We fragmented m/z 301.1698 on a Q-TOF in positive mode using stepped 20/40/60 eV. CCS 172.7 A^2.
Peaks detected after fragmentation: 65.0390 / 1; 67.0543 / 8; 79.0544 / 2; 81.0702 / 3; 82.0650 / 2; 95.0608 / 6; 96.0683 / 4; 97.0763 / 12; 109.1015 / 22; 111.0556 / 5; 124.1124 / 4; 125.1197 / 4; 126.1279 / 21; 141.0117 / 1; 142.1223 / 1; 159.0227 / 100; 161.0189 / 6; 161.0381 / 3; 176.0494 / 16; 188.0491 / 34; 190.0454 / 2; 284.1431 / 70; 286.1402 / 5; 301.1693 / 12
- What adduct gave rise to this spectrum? [M+H]+
- Theoretical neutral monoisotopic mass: 300.1620
- Formula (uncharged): C13H24N4O2S
- Structural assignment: Cc1n[nH]c(C)c1S(=O)(=O)NCC1(N)CCCCCC1
- Identify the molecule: N-[(1-aminocycloheptyl)methyl]-3,5-dimethyl-1H-pyrazole-4-sulfonamide
